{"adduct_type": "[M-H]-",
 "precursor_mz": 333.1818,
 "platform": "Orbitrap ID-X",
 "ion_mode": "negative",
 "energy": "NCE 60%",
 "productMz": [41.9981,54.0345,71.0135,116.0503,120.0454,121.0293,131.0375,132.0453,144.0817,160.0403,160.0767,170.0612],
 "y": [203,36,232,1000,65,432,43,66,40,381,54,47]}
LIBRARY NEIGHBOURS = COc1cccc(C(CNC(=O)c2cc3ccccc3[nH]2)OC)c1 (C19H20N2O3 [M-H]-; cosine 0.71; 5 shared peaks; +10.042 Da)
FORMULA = C18H26N2O4
CLASS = Carboxylic acids and derivatives / Amino acids, peptides, and analogues
NAME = proglumide
SMILES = CCCN(CCC)C(=O)C(CCC(=O)O)NC(=O)c1ccccc1
